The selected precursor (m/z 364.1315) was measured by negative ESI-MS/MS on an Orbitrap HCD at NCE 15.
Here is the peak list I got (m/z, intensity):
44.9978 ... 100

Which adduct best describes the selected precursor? [M+HCOO]-. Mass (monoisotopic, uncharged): 319.1332. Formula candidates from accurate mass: C16H18FN3O3 (+0.2 ppm), C12H17N9S (+1.7 ppm), C10H24Cl2FN5O (-2.8 ppm), C11H22ClN7S (-4.1 ppm), C14H23FNO4P (-4.9 ppm); 22 CHNOPSFCl formulas within 5 ppm. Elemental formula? C16H18FN3O3. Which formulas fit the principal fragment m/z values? 44.9978 CHO2-. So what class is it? Organoheterocyclic compounds > Quinolines and derivatives > Quinoline carboxylic acids. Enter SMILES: CCn1cc(C(=O)O)c(=O)c2cc(F)c(N3CCNCC3)cc21. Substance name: norfloxacin.
